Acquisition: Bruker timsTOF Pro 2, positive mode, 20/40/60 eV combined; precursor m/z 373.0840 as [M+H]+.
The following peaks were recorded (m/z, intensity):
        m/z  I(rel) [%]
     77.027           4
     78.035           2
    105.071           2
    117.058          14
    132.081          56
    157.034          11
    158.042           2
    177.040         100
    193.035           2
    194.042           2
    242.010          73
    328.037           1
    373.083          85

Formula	C16H15F3N2O3S
Smiles	c1nc(OCC(F)(F)F)ccc1S(=O)(=O)N1CCc2c(C)cccc21
Name	4-methyl-1-{[6-(2,2,2-trifluoroethoxy)pyridin-3-yl]sulfonyl}-2,3-dihydro-1H-indole
